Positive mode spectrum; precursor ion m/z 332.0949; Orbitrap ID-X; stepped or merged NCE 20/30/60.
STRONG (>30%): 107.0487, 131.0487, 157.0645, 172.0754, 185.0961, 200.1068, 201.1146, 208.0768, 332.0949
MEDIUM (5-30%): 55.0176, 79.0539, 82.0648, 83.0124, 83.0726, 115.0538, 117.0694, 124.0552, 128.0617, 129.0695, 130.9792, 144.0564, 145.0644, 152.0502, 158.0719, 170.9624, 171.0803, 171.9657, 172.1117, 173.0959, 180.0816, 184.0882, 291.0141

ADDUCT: [M+H]+
PRECURSOR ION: C17H18NO4S+
FRAGMENTS: 201.1146 C13H15NO+; 200.1068 C13H14NO+; 185.0961 C13H13O+; 172.0754 C11H10NO+; 157.0645 C11H9O+; 145.0644 C10H9O+; 131.0487 C9H7O+; 107.0487 C7H7O+
FORMULA: C17H17NO4S
RDBE: 10
SMILES: O=S(=O)(c1ccoc1)N1CCCC2(C=Cc3ccccc3O2)C1
